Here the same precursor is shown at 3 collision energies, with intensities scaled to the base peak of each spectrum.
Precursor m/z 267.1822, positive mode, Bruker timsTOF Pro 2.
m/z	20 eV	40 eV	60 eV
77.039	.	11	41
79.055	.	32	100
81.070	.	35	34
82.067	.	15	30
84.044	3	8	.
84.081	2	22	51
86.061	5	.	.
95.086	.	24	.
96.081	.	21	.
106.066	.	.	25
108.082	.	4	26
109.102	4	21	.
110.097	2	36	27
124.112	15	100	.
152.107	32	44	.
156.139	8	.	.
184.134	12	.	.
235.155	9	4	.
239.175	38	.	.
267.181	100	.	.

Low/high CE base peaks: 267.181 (C13H23N4O2+) / 79.055 (C6H7+).
adduct	[M+H]+
formula	C13H22N4O2
smiles	N1(C(=O)c2cnnn2C)CCCCC(CCOC)C1
